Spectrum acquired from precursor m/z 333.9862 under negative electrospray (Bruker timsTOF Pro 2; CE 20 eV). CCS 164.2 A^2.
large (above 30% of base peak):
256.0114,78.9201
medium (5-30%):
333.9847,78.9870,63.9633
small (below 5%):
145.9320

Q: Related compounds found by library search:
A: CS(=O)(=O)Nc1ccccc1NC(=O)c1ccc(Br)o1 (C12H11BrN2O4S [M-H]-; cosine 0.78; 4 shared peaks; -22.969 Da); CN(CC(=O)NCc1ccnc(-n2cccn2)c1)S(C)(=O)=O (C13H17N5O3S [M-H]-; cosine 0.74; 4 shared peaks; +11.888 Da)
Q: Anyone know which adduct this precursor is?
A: [M-H]-
Q: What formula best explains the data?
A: C10H14BrN3O3S
Q: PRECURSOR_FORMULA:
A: C10H13BrN3O3S-
Q: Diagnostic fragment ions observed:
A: 78.9201 = bromide
Q: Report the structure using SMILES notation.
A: Cc1ccnc(NC(=O)CN(C)S(C)(=O)=O)c1Br
